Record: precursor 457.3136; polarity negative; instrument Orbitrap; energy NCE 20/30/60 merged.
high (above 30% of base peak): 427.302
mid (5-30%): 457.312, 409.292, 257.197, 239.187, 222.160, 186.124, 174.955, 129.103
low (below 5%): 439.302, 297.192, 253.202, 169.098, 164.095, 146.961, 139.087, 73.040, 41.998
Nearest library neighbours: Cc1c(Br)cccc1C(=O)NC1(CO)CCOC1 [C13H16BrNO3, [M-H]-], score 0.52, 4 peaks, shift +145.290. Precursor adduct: [M-H]-. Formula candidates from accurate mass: C24H47ClN4S (-0.3 ppm), C15H43N10O4P (+0.5 ppm), C21H42N6O5 (-1.7 ppm), C29H46O2S (-2.1 ppm), C22H46N6S2 (-3.6 ppm); 25 CHNOPSFCl formulas within 5 ppm. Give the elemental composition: C21H42N6O5. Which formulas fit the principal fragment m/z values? 427.302 C20H39N6O4-, 409.292 C20H37N6O3-, 239.187 C12H23N4O-. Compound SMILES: CC(C)CC(N)C(=O)NC(CO)C(=O)NC(CCCCN)C(=O)NC(CC(C)C)C(N)=O. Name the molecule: LSKL, Inhibitor of Thrombospondin (TSP-1).
